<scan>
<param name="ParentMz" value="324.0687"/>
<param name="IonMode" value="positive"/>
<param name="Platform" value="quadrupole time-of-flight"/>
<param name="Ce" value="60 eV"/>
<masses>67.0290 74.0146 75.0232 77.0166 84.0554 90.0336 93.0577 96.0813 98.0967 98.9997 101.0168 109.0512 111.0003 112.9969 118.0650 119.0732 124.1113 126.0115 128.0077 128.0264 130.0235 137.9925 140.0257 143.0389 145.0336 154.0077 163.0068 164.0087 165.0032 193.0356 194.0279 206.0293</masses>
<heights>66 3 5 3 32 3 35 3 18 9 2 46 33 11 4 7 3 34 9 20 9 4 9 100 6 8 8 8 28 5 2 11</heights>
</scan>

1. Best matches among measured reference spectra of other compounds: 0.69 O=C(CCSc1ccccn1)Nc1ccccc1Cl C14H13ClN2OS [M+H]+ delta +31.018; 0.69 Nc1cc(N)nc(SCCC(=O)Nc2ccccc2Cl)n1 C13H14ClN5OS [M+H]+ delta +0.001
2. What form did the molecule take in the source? [M+H]+
3. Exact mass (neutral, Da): 323.0608
4. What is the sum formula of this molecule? C13H14ClN5OS
5. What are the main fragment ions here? 143.0389 C4H7N4S+; 128.0264 C6H7ClN+; 111.0003 C6H4Cl+; 109.0512 C4H5N4+; 93.0577 C6H7N+
6. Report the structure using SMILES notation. Nc1cc(N)nc(SCCC(=O)Nc2cccc(Cl)c2)n1
